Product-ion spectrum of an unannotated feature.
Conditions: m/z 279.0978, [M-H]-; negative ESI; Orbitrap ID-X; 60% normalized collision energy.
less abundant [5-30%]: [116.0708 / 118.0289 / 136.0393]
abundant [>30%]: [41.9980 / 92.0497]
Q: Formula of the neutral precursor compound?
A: C13H16N2O5
Q: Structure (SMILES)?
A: CC(C)C(NC(=O)Nc1ccccc1C(=O)O)C(=O)O
